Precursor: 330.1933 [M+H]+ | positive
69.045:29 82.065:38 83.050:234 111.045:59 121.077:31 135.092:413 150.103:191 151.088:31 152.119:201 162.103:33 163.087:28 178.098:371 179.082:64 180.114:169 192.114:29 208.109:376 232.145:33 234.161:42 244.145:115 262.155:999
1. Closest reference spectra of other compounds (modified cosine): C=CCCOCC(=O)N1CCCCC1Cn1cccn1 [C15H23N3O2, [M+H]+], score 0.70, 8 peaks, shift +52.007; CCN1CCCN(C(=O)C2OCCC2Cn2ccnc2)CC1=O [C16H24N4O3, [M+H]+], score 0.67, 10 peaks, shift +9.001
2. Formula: C17H23N5O2
3. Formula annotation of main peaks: 262.155 C14H20N3O2+, 208.109 C10H14N3O2+, 135.092 C8H11N2+
4. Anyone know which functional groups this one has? amide; piperidine; imidazole
5. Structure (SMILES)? O=C(C1OCCC1Cn1ccnc1)N1CCC(c2ncc[nH]2)CC1
6. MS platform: Bruker timsTOF Pro 2
7. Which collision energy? 40 eV
8. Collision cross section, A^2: 171.4
